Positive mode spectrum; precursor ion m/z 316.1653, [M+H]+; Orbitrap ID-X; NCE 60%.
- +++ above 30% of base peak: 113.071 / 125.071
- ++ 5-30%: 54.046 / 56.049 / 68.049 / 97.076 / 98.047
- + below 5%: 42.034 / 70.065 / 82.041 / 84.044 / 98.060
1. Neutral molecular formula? C17H21N3O3
2. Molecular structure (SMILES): Cn1cc(CNC(=O)C2(c3ccccc3)CC(O)C2)c(OC)n1
